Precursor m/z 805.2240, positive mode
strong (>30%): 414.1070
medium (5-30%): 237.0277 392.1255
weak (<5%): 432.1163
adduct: [2M+Na]+
neutral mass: 391.1168
formula: C21H17N3O5
fragments: 414.1070 C21H17N3NaO5+; 237.0277 C11H6N2NaO3+
smiles: c12ccccc1cc(C(=O)Nc1nonc1-c1ccc(OC(C)C)cc1)c(=O)o2
name: 2-oxo-N-{4-[4-(propan-2-yloxy)phenyl]-1,2,5-oxadiazol-3-yl}-2H-chromene-3-carboxamide
instrument: Bruker timsTOF Pro 2
collision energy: 40 eV
ccs: 291.4
